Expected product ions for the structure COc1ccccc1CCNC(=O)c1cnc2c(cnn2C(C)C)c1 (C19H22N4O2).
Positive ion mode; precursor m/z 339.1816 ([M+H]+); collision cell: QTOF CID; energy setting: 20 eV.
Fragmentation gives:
188.0824:100[C10H10N3O+] 339.1820:85[C19H23N4O2+] 297.1355:17[C16H17N4O2+] 146.0354:5[C7H4N3O+] 135.0807:3[C9H11O+]
